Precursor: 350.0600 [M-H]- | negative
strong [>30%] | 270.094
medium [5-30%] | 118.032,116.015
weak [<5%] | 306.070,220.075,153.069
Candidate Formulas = C20H14ClNO3 (+3.0 ppm), C10H20ClFNO7P (+6.5 ppm), C8H20ClFN5O3PS (-6.9 ppm); 115 CHNOPSFCl formulas within 10 ppm
Formula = C20H14ClNO3
Fragments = 306.070 C19H13ClNO-; 270.094 C19H12NO-; 118.032 C7H4NO-; 116.015 C7H2NO-
Groups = carboxylic acid, amide, benzene ring, aryl chloride
Smiles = c1cccc(-c2ccccc2C(=O)Nc2ccc(Cl)c(C(=O)O)c2)c1
Name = 5-{[1,1'-biphenyl]-2-amido}-2-chlorobenzoic acid
Instrument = Bruker timsTOF Pro 2
Collision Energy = 40 eV
Ccs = 180.8
